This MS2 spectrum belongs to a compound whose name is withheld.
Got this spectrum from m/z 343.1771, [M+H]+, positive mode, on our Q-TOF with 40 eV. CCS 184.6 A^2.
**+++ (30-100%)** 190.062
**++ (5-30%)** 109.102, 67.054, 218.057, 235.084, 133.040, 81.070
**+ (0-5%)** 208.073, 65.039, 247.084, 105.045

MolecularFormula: C18H22N4O3. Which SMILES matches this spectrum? Cn1c(=O)c2ccc(C(=O)NCCC3=CCCCC3)nc2n(C)c1=O.
